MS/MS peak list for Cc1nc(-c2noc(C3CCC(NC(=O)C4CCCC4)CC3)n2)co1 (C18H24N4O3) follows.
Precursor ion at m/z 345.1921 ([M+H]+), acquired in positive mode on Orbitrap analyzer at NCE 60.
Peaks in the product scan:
Mass      Int. [%]
===================
81.069    100
69.070    88
124.050   17
79.054    11
126.091   5
57.070    4
41.038    4
114.091   4
